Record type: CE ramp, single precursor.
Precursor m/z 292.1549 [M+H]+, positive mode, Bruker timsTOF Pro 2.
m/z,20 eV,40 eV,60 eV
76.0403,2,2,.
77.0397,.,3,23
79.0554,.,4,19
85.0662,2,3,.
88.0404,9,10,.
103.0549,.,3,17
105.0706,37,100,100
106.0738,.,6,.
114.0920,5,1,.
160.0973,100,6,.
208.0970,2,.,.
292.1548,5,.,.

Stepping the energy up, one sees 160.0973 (C7H14NO3+) lose its lead to 105.0706 (C8H9+).
1. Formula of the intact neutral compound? C16H21NO4
2. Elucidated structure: C1(N(CC(=O)O)C(=O)Cc2cccc(C)c2)CCOCC1
